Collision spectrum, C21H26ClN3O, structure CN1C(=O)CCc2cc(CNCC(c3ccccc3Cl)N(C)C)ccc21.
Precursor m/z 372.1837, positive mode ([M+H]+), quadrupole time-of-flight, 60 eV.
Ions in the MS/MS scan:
- tall, 30-100%: 146.0971,174.0919
- medium, 5-30%: 130.0657,131.0735,144.0816,145.0891
- short, 0-5%: 132.0811
CCS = 187.4
